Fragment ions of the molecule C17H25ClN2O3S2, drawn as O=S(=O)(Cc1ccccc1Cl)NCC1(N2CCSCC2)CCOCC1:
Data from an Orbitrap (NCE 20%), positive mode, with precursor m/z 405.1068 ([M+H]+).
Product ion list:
**> 30 %** 104.0526 [C4H10NS+], 238.0992, 272.0507 [C12H15ClNO2S+], 405.1066 [C17H26ClN2O3S2+]
**5–30 %** 97.0645 [C6H9O+], 125.0153 [C7H6Cl+], 208.0887, 302.0614 [C13H17ClNO3S+]
**≤ 5 %** 113.0833 [C6H11NO+], 220.0890
